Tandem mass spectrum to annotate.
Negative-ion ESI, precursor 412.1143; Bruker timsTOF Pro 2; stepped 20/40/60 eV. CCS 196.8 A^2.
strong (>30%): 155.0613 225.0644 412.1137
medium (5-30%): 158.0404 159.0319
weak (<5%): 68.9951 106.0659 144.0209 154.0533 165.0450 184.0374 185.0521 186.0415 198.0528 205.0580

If [M-H]- is correct, the neutral compound is 412.1143 + 1.0073 = 413.1216 Da.
formula_candidates=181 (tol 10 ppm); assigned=C19H14F3N7O; error=+0.9 ppm; rdbe=15
The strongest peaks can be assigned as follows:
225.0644 C11H8F3N2-, loss of C8H5N5O
186.0415 C8H4N5O-, loss of C11H9F3N2
155.0613 C10H7N2-, loss of C9H6F3N5O
The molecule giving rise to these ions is Cc1ccccc1-n1ncc(C(=O)Nc2ccc(-n3cncn3)nc2)c1C(F)(F)F (C19H14F3N7O).
